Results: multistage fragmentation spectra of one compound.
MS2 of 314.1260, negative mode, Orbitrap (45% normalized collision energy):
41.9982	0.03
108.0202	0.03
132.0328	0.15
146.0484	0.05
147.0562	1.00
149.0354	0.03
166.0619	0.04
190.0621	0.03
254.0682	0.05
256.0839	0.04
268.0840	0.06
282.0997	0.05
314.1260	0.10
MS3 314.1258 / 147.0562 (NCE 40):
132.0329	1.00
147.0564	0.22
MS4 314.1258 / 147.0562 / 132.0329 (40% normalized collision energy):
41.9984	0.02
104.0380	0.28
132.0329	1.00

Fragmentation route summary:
C15H16N5O3-, minus C7H9N3O2 gives C8H7N2O-, minus CH3 gives C7H4N2O-
Question: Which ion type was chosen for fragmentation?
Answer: [M-H]-
Question: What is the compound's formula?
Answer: C15H17N5O3
Question: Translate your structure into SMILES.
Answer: c1cc(NC(=O)c2ccc3c(c2)[nH]c(=O)n3C)nn1CCOC
